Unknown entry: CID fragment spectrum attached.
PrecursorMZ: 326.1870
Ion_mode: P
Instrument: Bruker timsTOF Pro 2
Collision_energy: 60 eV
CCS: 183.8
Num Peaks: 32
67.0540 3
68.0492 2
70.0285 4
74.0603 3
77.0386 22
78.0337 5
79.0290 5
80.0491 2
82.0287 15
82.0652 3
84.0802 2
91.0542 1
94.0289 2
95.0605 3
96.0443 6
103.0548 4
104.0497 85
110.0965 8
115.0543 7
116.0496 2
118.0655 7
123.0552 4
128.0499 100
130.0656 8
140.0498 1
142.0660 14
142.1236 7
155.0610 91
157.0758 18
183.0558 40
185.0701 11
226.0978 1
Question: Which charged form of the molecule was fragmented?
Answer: [M+H]+
Question: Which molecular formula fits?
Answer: C19H23N3O2
Question: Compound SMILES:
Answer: COCCN(C(=O)c1cnc(-c2ccccc2)nc1)C1CCCC1
Question: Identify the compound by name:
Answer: N-cyclopentyl-N-(2-methoxyethyl)-2-phenylpyrimidine-5-carboxamide
